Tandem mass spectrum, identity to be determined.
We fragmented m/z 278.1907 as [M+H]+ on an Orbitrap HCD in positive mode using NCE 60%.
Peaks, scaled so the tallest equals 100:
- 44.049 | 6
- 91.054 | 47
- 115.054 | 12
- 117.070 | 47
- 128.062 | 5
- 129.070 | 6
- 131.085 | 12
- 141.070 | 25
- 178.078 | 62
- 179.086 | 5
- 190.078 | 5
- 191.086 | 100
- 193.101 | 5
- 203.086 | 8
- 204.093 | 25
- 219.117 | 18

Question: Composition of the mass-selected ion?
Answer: C20H24N+
Question: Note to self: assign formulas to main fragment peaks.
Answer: 191.086 C15H11+, 178.078 C14H10+, 91.054 C7H7+
Question: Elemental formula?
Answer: C20H23N
Question: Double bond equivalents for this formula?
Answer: 10
Question: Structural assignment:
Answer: c1ccc2c(c1)C1(CCCNC)CCC2c2ccccc21
Question: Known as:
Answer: maprotiline
